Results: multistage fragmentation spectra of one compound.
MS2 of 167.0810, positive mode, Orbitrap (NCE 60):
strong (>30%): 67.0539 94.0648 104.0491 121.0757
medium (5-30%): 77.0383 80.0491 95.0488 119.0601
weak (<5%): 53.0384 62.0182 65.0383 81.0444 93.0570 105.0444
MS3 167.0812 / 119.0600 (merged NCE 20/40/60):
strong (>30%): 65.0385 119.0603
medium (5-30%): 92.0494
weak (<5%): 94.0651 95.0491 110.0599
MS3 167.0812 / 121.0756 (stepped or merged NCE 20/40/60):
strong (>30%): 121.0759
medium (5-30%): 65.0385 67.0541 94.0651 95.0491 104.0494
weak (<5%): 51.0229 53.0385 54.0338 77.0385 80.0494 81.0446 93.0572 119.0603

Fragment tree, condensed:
C8H11N2O2+, minus CH4O2 gives C7H7N2+
C8H11N2O2+, minus CH2O2 gives C7H9N2+
Which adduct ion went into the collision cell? [M+H]+
Molecular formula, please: C8H10N2O2
Deduced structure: O=C(O)C1CCCc2[nH]cnc21
